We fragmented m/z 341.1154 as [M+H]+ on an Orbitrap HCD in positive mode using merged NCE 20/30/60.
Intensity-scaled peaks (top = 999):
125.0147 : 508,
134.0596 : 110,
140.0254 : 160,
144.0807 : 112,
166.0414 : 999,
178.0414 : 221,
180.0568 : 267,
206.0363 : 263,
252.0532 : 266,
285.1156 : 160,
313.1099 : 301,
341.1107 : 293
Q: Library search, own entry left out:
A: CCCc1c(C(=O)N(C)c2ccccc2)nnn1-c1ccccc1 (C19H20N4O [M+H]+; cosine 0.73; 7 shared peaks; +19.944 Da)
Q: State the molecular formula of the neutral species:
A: C18H17ClN4O
Q: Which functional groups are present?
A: amide, benzene ring, aryl chloride
Q: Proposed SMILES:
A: Cc1c(C(=O)Nc2cccc(C)c2)nnn1-c1cc(C)ccc1Cl
